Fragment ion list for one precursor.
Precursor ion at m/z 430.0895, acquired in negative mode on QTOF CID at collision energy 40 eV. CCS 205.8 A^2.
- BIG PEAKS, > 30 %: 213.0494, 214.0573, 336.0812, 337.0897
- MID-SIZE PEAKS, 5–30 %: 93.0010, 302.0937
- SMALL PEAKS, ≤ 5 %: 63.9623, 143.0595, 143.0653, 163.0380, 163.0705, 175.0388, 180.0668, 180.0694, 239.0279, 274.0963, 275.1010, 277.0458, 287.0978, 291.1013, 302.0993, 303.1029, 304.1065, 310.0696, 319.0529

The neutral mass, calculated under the [M-H]- assumption, is 430.0895 + 1.0073 = 431.0968 Da.
Of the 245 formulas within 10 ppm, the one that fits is C20H21N3O4S2 (-1.3 ppm, RDBE 12).
Which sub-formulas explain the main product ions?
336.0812 C18H14N3O2S-, loss of C2H6O2S
239.0279 C13H7N2OS-, loss of C7H13NO3S
213.0494 C12H9N2S-, loss of C8H11NO4S
93.0010 C2H5O2S-, loss of C18H15N3O2S
63.9623 O2S-, loss of C20H20N3O2S
Product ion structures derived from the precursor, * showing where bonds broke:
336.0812 *N1CCc2cc(-c3csc(CC(=O)NCc4ccco4)n3)ccc21
239.0279 *C(=O)Cc1nc(-c2ccc3c(c2)CCN3*)cs1
213.0494 *Cc1nc(-c2ccc3c(c2)CCN3*)cs1
93.0010 *S(=O)(=O)CC
Here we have 2-{4-[1-(ethanesulfonyl)-2,3-dihydro-1H-indol-5-yl]-1,3-thiazol-2-yl}-N-[(furan-2-yl)methyl]acetamide, C20H21N3O4S2, whose SMILES is CCS(=O)(=O)N1CCc2cc(-c3csc(CC(=O)NCc4ccco4)n3)ccc21.
